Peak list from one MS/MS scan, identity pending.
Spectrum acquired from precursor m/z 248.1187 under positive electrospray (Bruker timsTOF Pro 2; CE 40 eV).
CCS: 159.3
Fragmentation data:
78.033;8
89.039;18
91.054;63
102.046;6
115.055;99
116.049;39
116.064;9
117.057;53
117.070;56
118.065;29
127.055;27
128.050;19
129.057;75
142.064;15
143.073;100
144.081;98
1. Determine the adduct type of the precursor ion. [M+H-H2O]+
2. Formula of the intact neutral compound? C16H15N3O
3. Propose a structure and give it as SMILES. CCn1ccc2cc(NC(=O)c3ccccn3)ccc21
